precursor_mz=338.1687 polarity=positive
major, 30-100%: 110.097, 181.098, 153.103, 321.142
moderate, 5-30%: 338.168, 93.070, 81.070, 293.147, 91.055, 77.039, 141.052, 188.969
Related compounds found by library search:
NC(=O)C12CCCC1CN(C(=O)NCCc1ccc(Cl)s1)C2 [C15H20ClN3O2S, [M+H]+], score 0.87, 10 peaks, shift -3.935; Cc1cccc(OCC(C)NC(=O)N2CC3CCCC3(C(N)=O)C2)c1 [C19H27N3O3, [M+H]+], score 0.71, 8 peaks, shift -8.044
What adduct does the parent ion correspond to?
[M+H]+
What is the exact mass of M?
337.1602
Formula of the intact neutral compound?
C17H21F2N3O2
Which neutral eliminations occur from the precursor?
H3N (ammonia) to 321.142, CH3NO (formamide (or NH3 + CO)) to 293.147
Diagnostic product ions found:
91.055 = benzyl/tropylium, 77.039 = phenyl
Groups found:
amide, urea, benzene ring, pyrrolidine
Identify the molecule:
rac-(3aR,6aR)-N2-(2,2-difluoro-1-phenylethyl)-octahydrocyclopenta[c]pyrrole-2,3a-dicarboxamide
SMILES:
C1CC2CN(C(=O)NC(c3ccccc3)C(F)F)CC2(C(N)=O)C1
MS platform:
Bruker timsTOF Pro 2
Collision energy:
20/40/60 eV combined
Collision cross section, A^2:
175.8
